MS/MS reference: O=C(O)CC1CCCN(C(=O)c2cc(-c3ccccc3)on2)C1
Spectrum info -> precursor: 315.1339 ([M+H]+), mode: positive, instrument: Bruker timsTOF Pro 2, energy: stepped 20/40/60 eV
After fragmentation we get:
+++ > 30 %: 105.0337 [C7H5O+]; 172.0401 [C10H6NO2+]; 297.1239 [C17H17N2O3+]. ++ 5–30 %: 77.0386 [C6H5+]; 81.0699 [C6H9+]; 116.0497 [C8H6N+]; 126.0918 [C7H12NO+]; 315.1340 [C17H19N2O4+].
